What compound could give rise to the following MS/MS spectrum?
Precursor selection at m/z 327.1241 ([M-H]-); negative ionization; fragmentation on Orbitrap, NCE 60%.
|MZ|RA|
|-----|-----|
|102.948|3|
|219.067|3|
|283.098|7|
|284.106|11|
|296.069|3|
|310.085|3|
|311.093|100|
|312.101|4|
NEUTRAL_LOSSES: CH3 (a methyl radical) to 312.101. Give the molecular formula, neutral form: C20H16N4O. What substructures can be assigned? methoxy; aniline nitrogen; nitrile; benzene ring; pyridine; imidazole. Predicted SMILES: COc1cccc(Nc2cc(C)c(C#N)c3nc4ccccc4n23)c1.
